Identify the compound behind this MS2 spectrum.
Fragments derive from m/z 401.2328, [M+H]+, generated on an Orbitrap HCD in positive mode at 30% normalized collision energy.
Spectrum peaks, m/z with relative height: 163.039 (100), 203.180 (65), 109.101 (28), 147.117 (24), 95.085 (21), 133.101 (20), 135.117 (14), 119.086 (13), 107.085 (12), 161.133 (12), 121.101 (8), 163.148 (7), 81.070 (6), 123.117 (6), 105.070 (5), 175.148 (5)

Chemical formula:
C24H32O5
Record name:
7-[(2,6-dihydroxy-2,5,5,8a-tetramethyl-3,4,4a,6,7,8-hexahydro-1H-naphthalen-1-yl)methoxy]chromen-2-one
Please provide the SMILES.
c12ccc(OCC3C(C)(O)CCC4C(C)(C)C(O)CCC34C)cc1oc(=O)cc2
The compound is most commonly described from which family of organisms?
Apiaceae
